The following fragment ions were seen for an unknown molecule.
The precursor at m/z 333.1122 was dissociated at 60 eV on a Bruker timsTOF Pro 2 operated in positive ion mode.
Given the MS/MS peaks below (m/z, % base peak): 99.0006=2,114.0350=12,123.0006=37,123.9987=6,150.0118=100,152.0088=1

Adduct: [M+H]+
Formula: C16H17ClN4O2
Rdbe: 10
Smiles: c1(C#N)cc(Cl)ccc1CN1CC(C)OC(c2nc(C)no2)C1
